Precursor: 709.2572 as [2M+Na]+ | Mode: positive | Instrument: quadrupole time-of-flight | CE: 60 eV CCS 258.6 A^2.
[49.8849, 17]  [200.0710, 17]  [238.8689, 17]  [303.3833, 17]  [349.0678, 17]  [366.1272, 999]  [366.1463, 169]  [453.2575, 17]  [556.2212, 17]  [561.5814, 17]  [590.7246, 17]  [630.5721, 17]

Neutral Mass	343.1354
Formula	C18H21N3O2S
Smiles	Cc1csc(CNC(=O)C2CC(=O)N(c3cccc(C)c3C)C2)n1
